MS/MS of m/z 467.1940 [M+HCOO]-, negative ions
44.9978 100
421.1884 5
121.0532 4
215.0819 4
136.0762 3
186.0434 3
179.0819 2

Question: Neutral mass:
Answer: 422.1954
Question: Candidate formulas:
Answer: C14H28FN8O4P (+0.7 ppm), C23H26N4O4 (+0.9 ppm), C18H27ClN8O2 (+3.0 ppm); 65 CHNOPSFCl formulas within 5 ppm
Question: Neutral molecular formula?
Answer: C23H26N4O4
Question: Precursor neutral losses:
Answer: CH2O2 (formic acid from the adduct) to 421.1884
Question: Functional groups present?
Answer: methoxy, urea, benzene ring
Question: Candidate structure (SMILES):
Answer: O=C(NCCn1nc(-c2ccc(OCC)cc2)ccc1=O)Nc1cc(C)ccc1OC
Question: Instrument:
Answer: Orbitrap ID-X
Question: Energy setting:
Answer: merged NCE 15/20/60
